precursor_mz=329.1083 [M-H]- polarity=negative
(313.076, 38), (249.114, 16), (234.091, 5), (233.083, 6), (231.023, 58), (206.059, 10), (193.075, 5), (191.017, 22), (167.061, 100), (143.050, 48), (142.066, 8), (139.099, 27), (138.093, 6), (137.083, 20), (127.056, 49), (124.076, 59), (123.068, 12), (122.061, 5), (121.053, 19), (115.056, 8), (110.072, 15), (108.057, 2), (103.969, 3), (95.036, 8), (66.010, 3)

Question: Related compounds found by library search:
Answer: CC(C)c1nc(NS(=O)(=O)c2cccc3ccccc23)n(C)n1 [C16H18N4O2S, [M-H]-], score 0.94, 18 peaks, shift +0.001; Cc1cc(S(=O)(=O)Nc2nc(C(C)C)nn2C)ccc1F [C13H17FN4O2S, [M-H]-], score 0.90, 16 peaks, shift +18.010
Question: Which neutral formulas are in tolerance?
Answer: C16H24ClO3P (+1.3 ppm), C16H18N4O2S (+1.6 ppm), C14H23N2O3PS (-3.4 ppm), C9H21ClFN6O2P (+5.9 ppm), C17H19N2O3P (+6.8 ppm); 66 CHNOPSFCl formulas within 10 ppm
Question: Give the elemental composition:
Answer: C16H18N4O2S
Question: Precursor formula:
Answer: C16H17N4O2S-
Question: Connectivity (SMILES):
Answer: CC(C)c1nc(NS(=O)(=O)c2ccc3ccccc3c2)n(C)n1
Question: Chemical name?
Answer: N-[1-methyl-3-(propan-2-yl)-1H-1,2,4-triazol-5-yl]naphthalene-2-sulfonamide
Question: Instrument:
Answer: Bruker timsTOF Pro 2
Question: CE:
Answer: 60 eV
Question: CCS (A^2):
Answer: 179.1
